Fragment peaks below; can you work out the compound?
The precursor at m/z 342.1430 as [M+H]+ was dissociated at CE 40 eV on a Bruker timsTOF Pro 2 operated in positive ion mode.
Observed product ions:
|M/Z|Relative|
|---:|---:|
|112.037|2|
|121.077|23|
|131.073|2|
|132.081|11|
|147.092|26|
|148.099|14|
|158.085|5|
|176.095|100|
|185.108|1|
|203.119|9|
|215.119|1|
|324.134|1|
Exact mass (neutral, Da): 341.1351. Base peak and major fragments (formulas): 148.099 C9H12N2+; 147.092 C9H11N2+; 121.077 C7H9N2+. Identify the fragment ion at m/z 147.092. C9H11N2+. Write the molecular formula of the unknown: C16H18F3N3O2. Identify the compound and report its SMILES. O=C1CCCc2cc(NC3CCN(CC(F)(F)F)C3=O)ccc2N1. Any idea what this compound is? 7-{[2-oxo-1-(2,2,2-trifluoroethyl)pyrrolidin-3-yl]amino}-2,3,4,5-tetrahydro-1H-1-benzazepin-2-one.
